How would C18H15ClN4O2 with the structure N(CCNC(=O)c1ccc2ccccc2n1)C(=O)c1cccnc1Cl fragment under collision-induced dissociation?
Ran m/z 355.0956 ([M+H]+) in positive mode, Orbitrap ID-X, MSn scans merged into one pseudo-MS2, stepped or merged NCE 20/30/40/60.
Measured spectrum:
strong (>30%): 76.0181 [C5H2N+] 139.9898 [C6H3ClNO+] 146.0600 183.0320 [C8H8ClN2O+] 198.1026 [C12H12N3+] 199.0866 [C12H11N2O+] 355.0956 [C18H16ClN4O2+]
medium (5-30%): 111.9949 [C5H3ClN+] 112.0393 128.0494 [C9H6N+] 130.0054 155.0604 [C10H7N2+]
